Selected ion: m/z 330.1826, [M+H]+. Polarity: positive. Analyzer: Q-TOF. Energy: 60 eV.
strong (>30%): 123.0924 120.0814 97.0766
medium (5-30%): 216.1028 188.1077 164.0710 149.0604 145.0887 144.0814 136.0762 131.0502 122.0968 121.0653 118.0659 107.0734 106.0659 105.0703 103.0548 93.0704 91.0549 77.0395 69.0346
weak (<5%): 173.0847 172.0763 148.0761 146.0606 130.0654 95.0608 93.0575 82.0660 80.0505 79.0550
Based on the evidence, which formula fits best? C18H23N3O3
Connectivity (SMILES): c1c(NC(=O)CC(C)n2nc(C)cc2C)c(C)cc(C)c1C(=O)O
